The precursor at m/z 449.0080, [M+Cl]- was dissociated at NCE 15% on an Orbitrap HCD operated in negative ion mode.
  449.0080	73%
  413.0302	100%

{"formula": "C20H16BrFN2O2", "precursor_ion": "C20H16BrClFN2O2-", "fragments": "413.0302 C20H15BrFN2O2-", "name": "N-[(1R,2S)-2-(4-bromo-3-fluorophenyl)cyclopropyl]-2-methyl-1-oxo-1,2-dihydroisoquinoline-4-carboxamide", "smiles": "Cn1cc(C(=O)NC2CC2c2ccc(Br)c(F)c2)c2ccccc2c1=O"}
